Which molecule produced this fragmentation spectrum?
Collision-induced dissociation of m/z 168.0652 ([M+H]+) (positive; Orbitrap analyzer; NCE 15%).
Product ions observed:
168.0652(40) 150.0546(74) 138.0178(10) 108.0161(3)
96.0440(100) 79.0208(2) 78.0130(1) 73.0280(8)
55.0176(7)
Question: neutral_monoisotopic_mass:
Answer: 167.0582
Question: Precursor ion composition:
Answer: C8H10NO3+
Question: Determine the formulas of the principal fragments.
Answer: 150.0546 C8H8NO2+; 96.0440 C5H6NO+; 73.0280 C3H5O2+; 55.0176 C3H3O+
Question: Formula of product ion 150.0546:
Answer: C8H8NO2+
Question: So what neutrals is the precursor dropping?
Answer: H2O (water) to 150.0546
Question: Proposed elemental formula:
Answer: C8H9NO3
Question: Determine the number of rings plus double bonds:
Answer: 5
Question: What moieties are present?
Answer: carboxylic acid, pyridine
Question: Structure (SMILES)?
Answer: c1cccn(CCC(=O)O)c1=O
Question: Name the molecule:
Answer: 3-(2-oxopyridin-1(2H)-yl)propanoic acid
